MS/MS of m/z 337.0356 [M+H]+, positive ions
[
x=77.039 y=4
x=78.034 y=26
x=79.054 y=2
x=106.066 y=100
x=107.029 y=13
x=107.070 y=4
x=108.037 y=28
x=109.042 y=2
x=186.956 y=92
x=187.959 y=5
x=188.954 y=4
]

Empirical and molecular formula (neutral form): C15H14BrFN2O
SMILES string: CC(NC(=O)Cc1ccc(F)cc1Br)c1ccccn1
Instrument: Bruker timsTOF Pro 2
Energy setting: 60 eV
Collision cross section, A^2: 164.5
